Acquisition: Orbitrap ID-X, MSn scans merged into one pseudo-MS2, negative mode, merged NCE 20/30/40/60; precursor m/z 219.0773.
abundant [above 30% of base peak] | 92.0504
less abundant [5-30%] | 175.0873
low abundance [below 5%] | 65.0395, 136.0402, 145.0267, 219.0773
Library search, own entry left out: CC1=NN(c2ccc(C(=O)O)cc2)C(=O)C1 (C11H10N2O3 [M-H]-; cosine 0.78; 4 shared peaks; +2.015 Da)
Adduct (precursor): [M-H]-
What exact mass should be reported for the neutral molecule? 220.0848
Write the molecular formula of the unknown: C11H12N2O3
Which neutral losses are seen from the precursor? CO2 (carbon dioxide) to 175.0873
Inferred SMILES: C1CC1NC(=O)Nc1ccc(C(=O)O)cc1
